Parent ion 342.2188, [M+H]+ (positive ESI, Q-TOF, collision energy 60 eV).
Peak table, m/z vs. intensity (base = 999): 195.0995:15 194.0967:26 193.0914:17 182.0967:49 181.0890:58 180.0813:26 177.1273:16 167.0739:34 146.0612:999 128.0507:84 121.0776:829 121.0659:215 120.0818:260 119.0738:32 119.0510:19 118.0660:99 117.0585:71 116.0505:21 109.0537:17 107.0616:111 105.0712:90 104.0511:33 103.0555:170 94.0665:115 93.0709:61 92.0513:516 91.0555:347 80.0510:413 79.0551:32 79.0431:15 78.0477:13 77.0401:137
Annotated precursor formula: C20H28N3O2+. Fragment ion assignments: 146.0612 C9H8NO+, 121.0776 C7H9N2+, 92.0513 C6H6N+. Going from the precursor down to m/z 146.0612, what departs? C11H20N2O. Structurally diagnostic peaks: 91.0555 = benzyl/tropylium, 77.0401 = phenyl. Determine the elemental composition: C20H27N3O2. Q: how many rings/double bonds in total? 9. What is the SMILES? CN(Cc1ccncc1)C(=O)NCc1cccc(COC(C)(C)C)c1. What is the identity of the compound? 1-({3-[(tert-butoxy)methyl]phenyl}methyl)-3-methyl-3-[(pyridin-4-yl)methyl]urea.
